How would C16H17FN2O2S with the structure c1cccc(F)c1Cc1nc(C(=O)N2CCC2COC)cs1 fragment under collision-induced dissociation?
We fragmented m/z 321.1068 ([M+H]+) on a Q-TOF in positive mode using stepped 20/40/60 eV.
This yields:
abundant (above 30% of base peak): 220.0236. less abundant (5-30%): 109.0455, 152.0099, 192.0284, 249.0499, 289.0810, 321.1077. low abundance (below 5%): 141.0176, 238.0341.
Collision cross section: 172.0
